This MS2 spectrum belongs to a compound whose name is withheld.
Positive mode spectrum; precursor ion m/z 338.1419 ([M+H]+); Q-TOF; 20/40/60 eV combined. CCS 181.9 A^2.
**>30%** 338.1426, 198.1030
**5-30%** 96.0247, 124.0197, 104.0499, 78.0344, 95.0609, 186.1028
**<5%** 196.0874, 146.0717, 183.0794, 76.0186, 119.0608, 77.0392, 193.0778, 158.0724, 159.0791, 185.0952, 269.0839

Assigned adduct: [M+H]+. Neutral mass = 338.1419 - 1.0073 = 337.1346 Da.
Elemental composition C18H16FN5O (+2.2 ppm, RDBE 13), picked from 50 formulas within 10 ppm.
Product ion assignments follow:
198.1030 C12H12N3+, loss of C6H5FN2O
196.0874 C12H10N3+, loss of C6H7FN2O
186.1028 C11H12N3+, loss of C7H5FN2O
124.0197 C6H3FNO+, loss of C12H14N4
96.0247 C5H3FN+, loss of C13H14N4O
Q: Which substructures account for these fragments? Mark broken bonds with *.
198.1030 *CCCC(*)c1nc(-c2ccccc2)n[nH]1
196.0874 *CCCC(*)c1nc(-c2ccccc2)n[nH]1
186.1028 *CCC(*)c1nc(-c2ccccc2)n[nH]1
124.0197 *C(=O)c1cncc(F)c1
The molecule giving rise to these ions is O=C(c1cncc(F)c1)N1CCCC1c1nc(-c2ccccc2)n[nH]1 (C18H16FN5O).
